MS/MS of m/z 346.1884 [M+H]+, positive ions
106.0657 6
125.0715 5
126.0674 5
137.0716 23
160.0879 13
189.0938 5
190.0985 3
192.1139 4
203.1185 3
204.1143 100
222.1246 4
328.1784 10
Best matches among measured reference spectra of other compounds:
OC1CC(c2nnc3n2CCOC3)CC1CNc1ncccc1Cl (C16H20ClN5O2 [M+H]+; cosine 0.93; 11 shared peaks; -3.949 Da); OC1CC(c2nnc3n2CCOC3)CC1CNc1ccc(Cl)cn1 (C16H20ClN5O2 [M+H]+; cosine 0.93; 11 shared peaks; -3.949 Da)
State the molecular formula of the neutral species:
C17H23N5O3
Which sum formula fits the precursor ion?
C17H24N5O3+
Which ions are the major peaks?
204.1143 C11H14N3O+, 160.0879 C9H10N3+, 137.0716 C7H9N2O+
What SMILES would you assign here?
COc1cccnc1NCC1CC(c2nnc3n2CCOC3)CC1O
Instrument:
Bruker timsTOF Pro 2
Energy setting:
40 eV
Collision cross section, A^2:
179.8
